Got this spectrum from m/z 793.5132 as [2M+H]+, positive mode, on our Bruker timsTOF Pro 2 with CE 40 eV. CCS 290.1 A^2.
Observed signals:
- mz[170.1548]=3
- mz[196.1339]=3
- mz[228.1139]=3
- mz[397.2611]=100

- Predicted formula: C23H32N4O2
- SMILES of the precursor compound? CC(C)c1c(NC(=O)N2CCCC(C3CCCCO3)C2)cnn1-c1ccccc1
